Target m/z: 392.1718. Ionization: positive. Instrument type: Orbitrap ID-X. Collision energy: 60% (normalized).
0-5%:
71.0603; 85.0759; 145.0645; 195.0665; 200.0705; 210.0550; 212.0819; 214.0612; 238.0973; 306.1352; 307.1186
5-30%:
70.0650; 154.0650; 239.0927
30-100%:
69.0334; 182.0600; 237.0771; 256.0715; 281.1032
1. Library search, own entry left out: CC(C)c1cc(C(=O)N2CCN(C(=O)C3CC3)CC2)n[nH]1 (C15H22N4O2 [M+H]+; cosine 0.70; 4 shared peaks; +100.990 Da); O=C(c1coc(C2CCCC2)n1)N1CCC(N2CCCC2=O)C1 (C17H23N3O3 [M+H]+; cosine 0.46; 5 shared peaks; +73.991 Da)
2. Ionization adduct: [M+H]+
3. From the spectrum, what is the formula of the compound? C21H21N5O3
4. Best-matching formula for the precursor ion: C21H22N5O3+
5. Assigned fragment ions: 281.1032 C15H13N4O2+, 239.0927 C13H11N4O+, 237.0771 C13H9N4O+, 214.0612 C11H8N3O2+, 212.0819 C12H10N3O+, 85.0759 C4H9N2+, 70.0650 C4H8N+, 69.0334 C4H5O+
6. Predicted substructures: amide; benzene ring; piperazine; pyrazole; pyrimidine
7. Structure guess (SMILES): O=C(c1cc2nc(-c3ccccc3)cc(=O)n2[nH]1)N1CCN(C(=O)C2CC2)CC1
